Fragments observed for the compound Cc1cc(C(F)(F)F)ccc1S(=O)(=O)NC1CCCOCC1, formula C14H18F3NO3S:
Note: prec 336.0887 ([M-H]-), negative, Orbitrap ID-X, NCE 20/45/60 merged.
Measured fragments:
INTENSE (30-100%) at m/z 336.089.
MODERATE (5-30%) at m/z 63.962 64.970 154.047 159.042 174.053 200.069 214.084.
FAINT (0-5%) at m/z 204.993 223.004 232.114 238.015.
